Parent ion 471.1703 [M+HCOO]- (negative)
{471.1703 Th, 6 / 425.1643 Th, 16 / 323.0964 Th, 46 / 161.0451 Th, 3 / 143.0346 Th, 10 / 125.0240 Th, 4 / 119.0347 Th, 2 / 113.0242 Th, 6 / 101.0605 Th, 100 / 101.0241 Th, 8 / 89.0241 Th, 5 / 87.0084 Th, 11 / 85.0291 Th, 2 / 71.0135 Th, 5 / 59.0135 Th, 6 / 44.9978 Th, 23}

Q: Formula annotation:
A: C17H30O12
Q: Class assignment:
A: Lipids and lipid-like molecules > Saccharolipids > Acyltrehaloses
Q: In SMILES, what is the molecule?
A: CC(CC)C(=O)OC1C(OC2OC(CO)C(O)C(O)C2O)OC(CO)C(O)C1O
Q: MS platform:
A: Orbitrap ID-X
Q: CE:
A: NCE 20/30/60 merged
